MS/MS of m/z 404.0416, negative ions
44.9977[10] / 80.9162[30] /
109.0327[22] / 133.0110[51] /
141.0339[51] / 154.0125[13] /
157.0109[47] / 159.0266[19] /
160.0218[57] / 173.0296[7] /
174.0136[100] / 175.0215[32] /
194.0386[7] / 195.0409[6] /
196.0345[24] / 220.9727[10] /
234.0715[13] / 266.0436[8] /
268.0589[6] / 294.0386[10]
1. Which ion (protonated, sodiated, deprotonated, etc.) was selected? [M-H]-
2. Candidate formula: C19H16FNO4S2
3. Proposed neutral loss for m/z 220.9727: C9H10FNO2
4. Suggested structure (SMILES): CCOC(=O)c1scc(-c2ccccc2)c1S(=O)(=O)Nc1ccccc1F
5. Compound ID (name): ethyl 3-[(2-fluorophenyl)sulfamoyl]-4-phenylthiophene-2-carboxylate
6. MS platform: Orbitrap ID-X
7. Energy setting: 60% (normalized)
